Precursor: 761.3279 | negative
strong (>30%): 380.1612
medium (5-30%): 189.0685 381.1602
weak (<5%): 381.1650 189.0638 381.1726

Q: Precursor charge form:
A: [2M-H]-
Q: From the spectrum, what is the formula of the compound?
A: C21H23N3O4
Q: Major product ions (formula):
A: 380.1612 C21H22N3O4-; 189.0685 C10H9N2O2-
Q: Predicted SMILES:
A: CC(=O)Nc1cccc(NC(=O)c2ccc(C(=O)N3CCOCC3)cc2)c1C
Q: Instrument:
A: Bruker timsTOF Pro 2
Q: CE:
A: 20/40/60 eV combined
Q: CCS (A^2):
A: 282.4
